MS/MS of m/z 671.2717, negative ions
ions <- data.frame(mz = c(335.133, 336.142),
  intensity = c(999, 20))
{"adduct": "[2M-H]-", "neutral_mass": "336.1398", "formula": "C16H18F2N4O2", "fragments": "335.133 C16H17F2N4O2-", "instrument": "Bruker timsTOF Pro 2", "collision_energy": "40 eV", "ccs": "242.8"}
